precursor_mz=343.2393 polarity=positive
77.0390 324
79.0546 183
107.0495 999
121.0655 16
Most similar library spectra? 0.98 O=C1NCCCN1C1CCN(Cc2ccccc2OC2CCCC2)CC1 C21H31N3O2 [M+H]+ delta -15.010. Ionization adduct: [M+H]+. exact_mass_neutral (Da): 342.2307. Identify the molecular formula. C21H30N2O2. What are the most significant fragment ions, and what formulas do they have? 107.0495 C7H7O+; 79.0546 C6H7+; 77.0390 C6H5+. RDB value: 8. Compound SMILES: O=C1CCCN1C1CCN(Cc2ccccc2OC2CCCC2)CC1. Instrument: Bruker timsTOF Pro 2. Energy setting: 60 eV. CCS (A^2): 183.5.
